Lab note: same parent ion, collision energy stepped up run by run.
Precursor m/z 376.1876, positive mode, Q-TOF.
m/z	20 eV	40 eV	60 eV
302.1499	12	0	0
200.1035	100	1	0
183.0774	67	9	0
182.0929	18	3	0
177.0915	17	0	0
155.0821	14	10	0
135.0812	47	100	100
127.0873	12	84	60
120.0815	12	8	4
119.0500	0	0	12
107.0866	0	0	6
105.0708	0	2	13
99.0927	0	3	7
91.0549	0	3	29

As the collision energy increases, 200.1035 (C8H14N3O3+) gives way to 135.0812 (C9H11O+) as the dominant ion.
By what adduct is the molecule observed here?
[M+H]+
Formula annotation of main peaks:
302.1499 C16H20N3O3+, 200.1035 C8H14N3O3+, 183.0774 C8H11N2O3+, 182.0929 C8H12N3O2+, 177.0915 C11H13O2+, 155.0821 C7H11N2O2+, 135.0812 C9H11O+, 127.0873 C6H11N2O+
Suggest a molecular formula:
C19H25N3O5
SMILES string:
CCN1CCN(CC(=O)NC(CC(=O)OC)c2ccc(C)cc2)C(=O)C1=O
